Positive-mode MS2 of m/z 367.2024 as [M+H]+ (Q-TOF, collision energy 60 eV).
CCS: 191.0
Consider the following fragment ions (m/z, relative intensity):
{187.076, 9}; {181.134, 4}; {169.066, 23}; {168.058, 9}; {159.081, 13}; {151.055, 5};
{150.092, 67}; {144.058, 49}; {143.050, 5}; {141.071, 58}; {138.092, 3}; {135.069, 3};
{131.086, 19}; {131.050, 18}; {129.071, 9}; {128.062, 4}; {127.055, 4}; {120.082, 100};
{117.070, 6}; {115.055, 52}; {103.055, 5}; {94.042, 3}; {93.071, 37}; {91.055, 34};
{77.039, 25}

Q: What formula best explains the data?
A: C22H26N2O3
Q: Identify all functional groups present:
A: amide; methoxy; benzene ring; pyridine
Q: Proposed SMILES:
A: COc1c(C)cnc(CN(C)C(=O)C2CC23CCOc2ccccc23)c1C
